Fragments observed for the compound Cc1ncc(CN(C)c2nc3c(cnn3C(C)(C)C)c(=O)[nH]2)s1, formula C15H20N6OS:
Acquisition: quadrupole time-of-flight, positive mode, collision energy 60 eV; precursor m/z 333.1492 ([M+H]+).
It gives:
| m/z | rel. int. | ion |
|---|---|---|
| 135.0310 | 100 | C5H3N4O+ |
| 122.0356 | 42 |  |
| 112.0224 | 36 | C5H6NS+ |
| 149.0468 | 16 | C6H5N4O+ |
| 202.0728 | 14 | C9H8N5O+ |
| 70.9954 | 12 |  |
| 178.0726 | 10 | C7H8N5O+ |
| 188.0577 | 8 |  |
| 100.0227 | 6 | C4H6NS+ |
| 146.0717 | 6 |  |
| 79.0294 | 5 |  |
| 95.0247 | 4 |  |
| 110.0360 | 3 |  |
| 175.0621 | 3 | C8H7N4O+ |
| 119.0610 | 3 |  |
| 120.0572 | 2 |  |
CCS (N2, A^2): 180.7
